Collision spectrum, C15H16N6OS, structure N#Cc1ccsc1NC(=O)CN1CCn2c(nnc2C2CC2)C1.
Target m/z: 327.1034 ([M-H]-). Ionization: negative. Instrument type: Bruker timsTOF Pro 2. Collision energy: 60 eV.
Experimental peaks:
- minor (≤ 5 %): 122.072 133.054
- intermediate (5–30 %): 81.975 95.991 123.002
- dominant (> 30 %): 89.015 121.995
Collision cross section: 180.3
